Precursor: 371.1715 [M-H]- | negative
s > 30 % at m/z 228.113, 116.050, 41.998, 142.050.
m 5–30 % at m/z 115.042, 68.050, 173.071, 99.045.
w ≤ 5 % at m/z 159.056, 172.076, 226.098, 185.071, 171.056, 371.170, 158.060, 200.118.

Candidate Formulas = C14H25ClN8O2 (-0.3 ppm), C11H28N6O6S (-0.9 ppm), C10H23F3N10S (+2.1 ppm), C19H24N4O4 (-2.6 ppm), C19H30ClFN2S (-3.9 ppm); 34 CHNOPSFCl formulas within 5 ppm
Formula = C19H24N4O4
Diagnostic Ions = 41.998 = cyanate
Rdbe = 10
Smiles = C1CN(C(=O)c2cc3ccccc3[nH]2)CCN1C(=O)NC(C(=O)O)C(C)C
Name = N-{[4-(1H-indol-2-ylcarbonyl)piperazin-1-yl]carbonyl}-L-valine
Instrument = Orbitrap ID-X, MSn scans merged into one pseudo-MS2
Collision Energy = NCE 20/30/40/60 merged
